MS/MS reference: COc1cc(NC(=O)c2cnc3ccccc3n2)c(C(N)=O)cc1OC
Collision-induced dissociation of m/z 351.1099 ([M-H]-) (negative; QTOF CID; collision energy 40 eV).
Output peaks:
191.011: 0.34 / 206.033: 0.32 (C9H6N2O4-) / 275.059: 0.67 (C15H7N4O2-) / 278.058: 0.70 / 303.053: 1.00 (C16H7N4O3-) / 317.069: 0.37 (C17H9N4O3-) / 318.076: 0.41 (C17H10N4O3-) / 321.064: 0.61 (C16H9N4O4-)
CCS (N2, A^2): 186.4
